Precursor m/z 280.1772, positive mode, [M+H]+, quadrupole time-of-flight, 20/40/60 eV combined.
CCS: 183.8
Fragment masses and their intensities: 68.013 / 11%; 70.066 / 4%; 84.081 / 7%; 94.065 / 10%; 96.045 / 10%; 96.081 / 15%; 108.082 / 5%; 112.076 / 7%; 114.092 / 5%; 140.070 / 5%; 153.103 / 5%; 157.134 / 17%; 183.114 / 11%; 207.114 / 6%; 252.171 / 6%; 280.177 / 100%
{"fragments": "157.134 C8H17N2O+; 96.081 C6H10N+; 68.013 C3H2NO+", "diagnostic_ions": "84.081 = tetrahydropyridinium (piperidine type)", "formula": "C13H21N5O2", "rdbe": "6", "smiles": "CCn1nncc1C(=O)N1CCOC2CCN(C)CC21"}
